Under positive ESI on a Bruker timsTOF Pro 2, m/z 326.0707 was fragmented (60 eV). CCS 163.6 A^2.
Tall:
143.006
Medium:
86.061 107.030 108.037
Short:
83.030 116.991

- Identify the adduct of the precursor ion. [M+H]+
- Best-fit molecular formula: C14H13ClFN3O3
- Anyone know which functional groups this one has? amide, benzene ring, morpholine, aryl fluoride, aryl chloride
- Canonical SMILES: O=C(Cc1c(F)cccc1Cl)N1CCOCC1c1ncon1
